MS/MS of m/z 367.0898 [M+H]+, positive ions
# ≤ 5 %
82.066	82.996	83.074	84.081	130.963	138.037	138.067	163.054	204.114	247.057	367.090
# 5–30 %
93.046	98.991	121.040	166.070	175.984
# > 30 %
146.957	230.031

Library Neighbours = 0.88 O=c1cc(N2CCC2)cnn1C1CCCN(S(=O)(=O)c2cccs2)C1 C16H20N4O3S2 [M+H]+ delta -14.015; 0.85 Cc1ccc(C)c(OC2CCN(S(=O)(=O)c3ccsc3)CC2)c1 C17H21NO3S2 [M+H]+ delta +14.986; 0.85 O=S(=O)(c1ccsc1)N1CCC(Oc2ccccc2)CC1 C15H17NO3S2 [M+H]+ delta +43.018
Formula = C15H18N4O3S2
Fragments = 230.031 C9H12NO2S2+; 175.984 C5H6NO2S2+; 146.957 C4H3O2S2+; 121.040 C6H5N2O+; 93.046 C5H5N2+
Name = 2-(pyrimidin-5-yl)-N-[(3R)-1-(thiophene-2-sulfonyl)piperidin-3-yl]acetamide
Smiles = O=C(Cc1cncnc1)NC1CCCN(S(=O)(=O)c2cccs2)C1
Instrument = Bruker timsTOF Pro 2
Collision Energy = 40 eV
Ccs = 177.8
